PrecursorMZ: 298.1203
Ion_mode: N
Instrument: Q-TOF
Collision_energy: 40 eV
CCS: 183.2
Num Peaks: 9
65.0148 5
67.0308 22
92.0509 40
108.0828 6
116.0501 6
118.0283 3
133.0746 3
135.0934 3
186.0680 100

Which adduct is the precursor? [M-H]-. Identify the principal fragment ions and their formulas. 186.0680 C10H8N3O-, 135.0934 C8H11N2-, 118.0283 C7H4NO-, 116.0501 C8H6N-, 92.0509 C6H6N-, 67.0308 C3H3N2-, 65.0148 C3HN2-. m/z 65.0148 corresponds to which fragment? C3HN2-. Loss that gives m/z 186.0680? C6H8O2. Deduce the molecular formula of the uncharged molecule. C16H17N3O3. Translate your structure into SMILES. C1(n2ccc(C(=O)Nc3cccc(C(=O)O)c3)n2)CCCC1.
